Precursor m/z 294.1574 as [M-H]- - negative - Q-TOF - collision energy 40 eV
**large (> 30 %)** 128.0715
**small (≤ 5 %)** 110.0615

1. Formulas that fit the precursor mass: C13H21N5O3 (+0.8 ppm), C11H26N3O4P (-4.8 ppm), C13H24ClF2N3 (+6.8 ppm), C13H21F4N3 (-8.4 ppm); 13 CHNOPSFCl formulas within 10 ppm
2. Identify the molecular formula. C13H21N5O3
3. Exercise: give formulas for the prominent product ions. 128.0715 C6H10NO2-
4. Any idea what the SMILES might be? CCc1nncn1CCNC(=O)NC1CCC(C(=O)O)C1
5. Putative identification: rac-(1R,3S)-3-({[2-(3-ethyl-4H-1,2,4-triazol-4-yl)ethyl]carbamoyl}amino)cyclopentane-1-carboxylic acid
